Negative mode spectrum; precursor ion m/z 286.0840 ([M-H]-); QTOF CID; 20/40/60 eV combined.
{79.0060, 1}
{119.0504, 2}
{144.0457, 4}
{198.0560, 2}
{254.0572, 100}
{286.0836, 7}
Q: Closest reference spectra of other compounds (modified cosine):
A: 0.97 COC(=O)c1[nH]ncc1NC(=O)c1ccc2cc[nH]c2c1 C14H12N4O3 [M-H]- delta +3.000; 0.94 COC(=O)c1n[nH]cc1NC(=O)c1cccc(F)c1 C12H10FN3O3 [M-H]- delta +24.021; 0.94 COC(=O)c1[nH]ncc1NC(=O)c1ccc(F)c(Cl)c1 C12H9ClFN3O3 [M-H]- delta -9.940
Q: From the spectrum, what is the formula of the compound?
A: C14H13N3O4
Q: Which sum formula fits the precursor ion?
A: C14H12N3O4-
Q: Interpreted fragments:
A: 254.0572 C13H8N3O3-, 144.0457 C9H6NO-
Q: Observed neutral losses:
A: CH4O (methanol) to 254.0572
Q: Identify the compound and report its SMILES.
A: COC(=O)c1n[nH]cc1NC(=O)c1ccc2c(c1)CCO2
